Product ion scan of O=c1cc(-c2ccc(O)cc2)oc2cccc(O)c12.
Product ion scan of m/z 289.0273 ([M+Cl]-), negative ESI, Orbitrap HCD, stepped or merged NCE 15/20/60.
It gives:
**large [>30%]** 253.050 [C15H9O4-] 117.034 [C8H5O-]
**medium [5-30%]** 135.008 133.029 [C8H5O2-] 91.018 [C6H3O-]
